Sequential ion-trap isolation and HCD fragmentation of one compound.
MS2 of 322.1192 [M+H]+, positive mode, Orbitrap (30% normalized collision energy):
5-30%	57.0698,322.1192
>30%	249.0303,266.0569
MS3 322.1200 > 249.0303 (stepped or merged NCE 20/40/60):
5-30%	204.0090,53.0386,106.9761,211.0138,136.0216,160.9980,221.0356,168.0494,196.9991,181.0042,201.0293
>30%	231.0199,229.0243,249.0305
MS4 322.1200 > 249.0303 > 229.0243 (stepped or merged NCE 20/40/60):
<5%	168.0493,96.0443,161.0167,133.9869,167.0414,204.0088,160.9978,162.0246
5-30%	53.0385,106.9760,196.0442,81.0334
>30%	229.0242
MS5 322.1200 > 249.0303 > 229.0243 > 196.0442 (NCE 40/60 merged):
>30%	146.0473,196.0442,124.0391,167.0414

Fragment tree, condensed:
C13H19F3N3OS+ -(C4H11N)-> C9H8F3N2OS+ -(FH)-> C9H7F2N2OS+ -(HS)-> C9H6F2N2O+
Q: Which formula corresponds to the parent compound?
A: C13H18F3N3OS
Q: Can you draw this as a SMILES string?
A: CC(C)(C)NC(=O)C1CCN(c2nc(C(F)(F)F)cs2)C1
